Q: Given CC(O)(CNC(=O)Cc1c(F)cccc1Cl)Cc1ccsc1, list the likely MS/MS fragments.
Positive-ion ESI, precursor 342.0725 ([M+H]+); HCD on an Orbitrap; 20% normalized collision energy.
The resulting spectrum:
{(137.0417,100)  (154.0682,3)  (200.0271,8)  (324.0616,29)}
